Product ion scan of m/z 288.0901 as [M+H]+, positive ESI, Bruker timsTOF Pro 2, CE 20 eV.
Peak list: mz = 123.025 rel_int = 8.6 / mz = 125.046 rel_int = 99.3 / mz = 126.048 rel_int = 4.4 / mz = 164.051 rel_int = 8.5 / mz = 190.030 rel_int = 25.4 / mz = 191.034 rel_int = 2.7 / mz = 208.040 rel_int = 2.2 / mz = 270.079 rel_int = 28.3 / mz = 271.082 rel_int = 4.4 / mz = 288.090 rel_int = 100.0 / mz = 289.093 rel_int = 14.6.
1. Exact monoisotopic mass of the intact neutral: 287.0819
2. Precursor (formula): C13H11FN5O2+
3. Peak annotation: 270.079 C13H9FN5O+; 190.030 C10H5FNO2+; 164.051 C9H7FNO+; 125.046 C4H5N4O+
4. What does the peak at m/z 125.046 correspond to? C4H5N4O+
5. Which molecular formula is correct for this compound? C13H10FN5O2
6. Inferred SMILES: Cc1nc(NC(=O)c2cc(-c3ccccc3F)on2)n[nH]1
